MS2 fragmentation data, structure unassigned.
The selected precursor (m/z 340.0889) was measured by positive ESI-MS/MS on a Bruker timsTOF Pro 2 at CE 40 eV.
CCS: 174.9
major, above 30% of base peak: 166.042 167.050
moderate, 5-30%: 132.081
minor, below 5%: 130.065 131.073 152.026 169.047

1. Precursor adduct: [M+H]+
2. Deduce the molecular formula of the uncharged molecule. C15H18ClN3O2S
3. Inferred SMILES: c12c(Cl)cccc1CCCN2S(=O)(=O)c1cn(C(C)C)cn1
